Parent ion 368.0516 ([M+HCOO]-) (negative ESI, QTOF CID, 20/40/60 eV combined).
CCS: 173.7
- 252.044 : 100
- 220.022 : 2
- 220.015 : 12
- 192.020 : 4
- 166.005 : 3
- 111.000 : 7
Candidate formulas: C13H13ClF3NO3 (-0.6 ppm), C9H14FN5O3S2 (+3.7 ppm), C12H5N9O3 (+5.8 ppm), C9H6F5N7O (-6.2 ppm); 81 CHNOPSFCl formulas within 10 ppm
Neutral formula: C13H13ClF3NO3
Functional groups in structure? amide, alcohol, methoxy, benzene ring, pyrrolidine, trifluoromethyl, aryl chloride
Structure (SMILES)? c1(C(=O)N2CCC(O)(C(F)(F)F)C2)cc(Cl)ccc1OC
